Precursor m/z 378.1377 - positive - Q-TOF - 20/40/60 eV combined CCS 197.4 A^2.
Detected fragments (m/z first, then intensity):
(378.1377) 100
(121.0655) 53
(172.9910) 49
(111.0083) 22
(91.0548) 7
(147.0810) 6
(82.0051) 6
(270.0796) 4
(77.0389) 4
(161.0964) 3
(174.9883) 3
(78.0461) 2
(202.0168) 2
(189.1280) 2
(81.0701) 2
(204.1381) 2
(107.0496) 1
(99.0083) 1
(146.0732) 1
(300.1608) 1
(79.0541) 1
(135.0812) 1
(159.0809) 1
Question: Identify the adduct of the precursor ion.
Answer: [M+H]+
Question: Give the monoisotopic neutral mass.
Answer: 377.1297
Question: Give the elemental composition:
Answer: C19H23NO5S
Question: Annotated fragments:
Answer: 270.0796 C12H16NO4S+, 172.9910 C6H5O4S+, 147.0810 C10H11O+, 121.0655 C8H9O+, 91.0548 C7H7+
Question: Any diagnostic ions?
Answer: 121.0655 = methoxybenzyl, 91.0548 = benzyl/tropylium, 77.0389 = phenyl
Question: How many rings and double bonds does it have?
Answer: 9
Question: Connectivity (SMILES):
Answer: COc1ccc(CC2CCN(C(=O)c3ccc(S(C)(=O)=O)o3)CC2)cc1
Question: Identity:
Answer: 1-(5-methanesulfonylfuran-2-carbonyl)-4-[(4-methoxyphenyl)methyl]piperidine
